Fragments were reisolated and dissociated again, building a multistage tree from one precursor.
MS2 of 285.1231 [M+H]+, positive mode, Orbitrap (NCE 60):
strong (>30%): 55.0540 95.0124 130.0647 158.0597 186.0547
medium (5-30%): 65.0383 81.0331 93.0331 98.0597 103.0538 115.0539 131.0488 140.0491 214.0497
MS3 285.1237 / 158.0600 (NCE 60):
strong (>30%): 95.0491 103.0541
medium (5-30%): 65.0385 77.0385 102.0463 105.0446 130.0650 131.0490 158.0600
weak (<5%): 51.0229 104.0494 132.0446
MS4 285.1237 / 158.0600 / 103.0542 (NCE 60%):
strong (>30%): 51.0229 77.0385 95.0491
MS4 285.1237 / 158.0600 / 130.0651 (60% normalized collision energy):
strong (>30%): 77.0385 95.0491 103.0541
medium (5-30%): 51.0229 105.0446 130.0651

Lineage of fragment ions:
C16H17N2O3+, minus C6H9NO2 gives C10H8NO+, minus C2HNO gives C8H7+
C16H17N2O3+, minus C6H9NO2 gives C10H8NO+, minus CO gives C9H8N+
formula	C16H16N2O3
smiles	O=C(Nc1cccc(C(=O)N2CCCC2)c1)c1ccco1
